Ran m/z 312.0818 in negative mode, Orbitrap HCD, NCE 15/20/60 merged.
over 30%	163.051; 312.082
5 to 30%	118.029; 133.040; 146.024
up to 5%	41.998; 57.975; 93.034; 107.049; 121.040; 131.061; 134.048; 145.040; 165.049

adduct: [M-H]-
neutral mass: 313.0885
precursor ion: C16H14N3O2S-
fragments: 163.051 C8H7N2O2-, 146.024 C8H4NO2-, 134.048 C7H6N2O-, 133.040 C7H5N2O-, 118.029 C7H4NO-
formula: C16H15N3O2S
groups: aniline nitrogen; benzene ring
smiles: c1c(C)cccc1NC(=S)NN=Cc1ccc2c(c1)OCO2
